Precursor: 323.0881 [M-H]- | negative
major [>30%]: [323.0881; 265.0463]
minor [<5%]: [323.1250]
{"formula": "C15H20N2O2S2", "name": "3-isobutyl-6,6-dimethyl-2-thioxo-1,2,3,5,6,8-hexahydro-4H-pyrano[4',3':4,5]thieno[2,3-d]pyrimidin-4-one", "smiles": "CC(C)Cn1c(=S)[nH]c2sc3c(c2c1=O)CC(C)(C)OC3", "instrument": "Orbitrap ID-X", "collision_energy": "NCE 20"}
